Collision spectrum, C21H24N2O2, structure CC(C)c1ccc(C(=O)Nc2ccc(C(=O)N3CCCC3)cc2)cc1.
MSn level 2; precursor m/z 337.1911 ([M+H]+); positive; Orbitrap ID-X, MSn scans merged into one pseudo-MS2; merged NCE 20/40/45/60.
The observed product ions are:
[337.1908]=100
[147.0802]=74
[91.0541]=59
[266.1176]=17
[98.0597]=14
[65.0385]=13
[55.0540]=12
[121.0282]=11
[147.0914]=9
[95.0490]=6
[56.0130]=5
[104.0619]=5
[117.0697]=5
[78.0463]=5
[103.0541]=4
[137.0959]=4
